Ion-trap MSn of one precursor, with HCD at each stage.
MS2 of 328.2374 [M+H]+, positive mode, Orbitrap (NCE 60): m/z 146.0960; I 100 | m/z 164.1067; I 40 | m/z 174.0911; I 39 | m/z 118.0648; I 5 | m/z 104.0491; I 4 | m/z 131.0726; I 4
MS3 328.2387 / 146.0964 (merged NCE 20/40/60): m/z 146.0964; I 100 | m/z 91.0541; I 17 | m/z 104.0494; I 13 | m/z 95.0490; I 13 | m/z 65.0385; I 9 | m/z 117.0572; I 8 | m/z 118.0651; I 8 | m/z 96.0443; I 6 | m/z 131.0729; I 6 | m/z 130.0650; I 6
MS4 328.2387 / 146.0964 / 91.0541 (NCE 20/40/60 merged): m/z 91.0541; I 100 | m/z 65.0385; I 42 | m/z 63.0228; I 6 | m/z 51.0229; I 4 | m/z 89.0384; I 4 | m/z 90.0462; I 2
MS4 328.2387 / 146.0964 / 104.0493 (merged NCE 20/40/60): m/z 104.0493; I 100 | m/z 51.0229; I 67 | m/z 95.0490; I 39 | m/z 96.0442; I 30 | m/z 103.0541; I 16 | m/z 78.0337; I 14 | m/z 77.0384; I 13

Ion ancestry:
C20H30N3O+, minus C10H18N2O gives C10H12N+, minus C3H5N gives C7H7+
C20H30N3O+, minus C10H18N2O gives C10H12N+, minus C3H6 gives C7H6N+
Question: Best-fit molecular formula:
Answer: C20H29N3O
Question: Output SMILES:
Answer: C1NCCC1C1CCCN(C(=O)c2cccc(N3CCCC3)c2)C1
